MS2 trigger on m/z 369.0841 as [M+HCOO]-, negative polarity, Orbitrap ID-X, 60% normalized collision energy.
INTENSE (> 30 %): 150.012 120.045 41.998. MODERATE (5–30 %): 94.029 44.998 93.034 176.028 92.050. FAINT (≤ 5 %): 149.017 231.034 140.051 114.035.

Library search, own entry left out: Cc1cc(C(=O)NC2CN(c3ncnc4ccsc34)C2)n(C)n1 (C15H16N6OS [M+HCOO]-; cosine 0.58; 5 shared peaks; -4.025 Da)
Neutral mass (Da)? 324.0856
Which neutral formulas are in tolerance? C14H14F2N4OS (+0.8 ppm), C11H21ClN4OS2 (+4.2 ppm), C17H13FN4S (+4.3 ppm), C10H21N4O2PS2 (+4.8 ppm), C14H17N2O5P (-5.0 ppm); 40 CHNOPSFCl formulas within 5 ppm
Molecular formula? C14H14F2N4OS
Fragmentation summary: 120.045 C7H6NO-; 94.029 C5H4NO-; 41.998 CNO-
Characteristic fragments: 41.998 = cyanate
Compound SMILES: s1ccc2ncnc(N3CC(NC(=O)C4CC(F)(F)C4)C3)c12
